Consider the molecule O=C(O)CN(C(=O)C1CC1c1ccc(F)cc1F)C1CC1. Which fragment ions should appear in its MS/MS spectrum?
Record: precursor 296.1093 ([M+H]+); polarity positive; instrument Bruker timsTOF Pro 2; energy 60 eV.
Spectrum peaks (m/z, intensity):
MAJOR [above 30% of base peak]: m/z 127.036 [C7H5F2+] / 133.045 / 143.030 [C10H4F+] / 163.036 [C10H5F2+]
MODERATE [5-30%]: m/z 101.020 / 123.024 / 151.036 [C9H5F2+] / 153.052 [C9H7F2+]
Ion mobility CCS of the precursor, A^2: 163.3
